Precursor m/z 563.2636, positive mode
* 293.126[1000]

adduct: [2M+Na]+
formula: C16H18N2O2
instrument: Bruker timsTOF Pro 2
collision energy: 20 eV
ccs: 235.1
